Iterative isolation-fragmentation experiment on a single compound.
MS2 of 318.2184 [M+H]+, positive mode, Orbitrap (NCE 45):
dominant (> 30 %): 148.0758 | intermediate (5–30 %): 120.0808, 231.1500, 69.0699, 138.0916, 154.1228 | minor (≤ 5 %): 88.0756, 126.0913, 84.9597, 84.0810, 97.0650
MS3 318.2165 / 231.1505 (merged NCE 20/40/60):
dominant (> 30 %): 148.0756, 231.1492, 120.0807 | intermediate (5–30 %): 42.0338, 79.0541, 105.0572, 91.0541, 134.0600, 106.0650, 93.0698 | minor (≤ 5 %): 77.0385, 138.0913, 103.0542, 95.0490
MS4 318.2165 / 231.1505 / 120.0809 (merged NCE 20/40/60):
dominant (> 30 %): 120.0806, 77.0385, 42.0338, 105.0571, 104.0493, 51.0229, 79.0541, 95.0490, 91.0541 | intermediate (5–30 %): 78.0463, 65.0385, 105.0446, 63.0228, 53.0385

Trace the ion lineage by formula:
C18H28N3O2+, minus C4H9NO gives C14H19N2O+, minus C6H9NO gives C8H10N+
{"formula": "C18H27N3O2", "smiles": "CN(C)c1cccc(C(=O)NCC2(N3CCOCC3)CCC2)c1"}
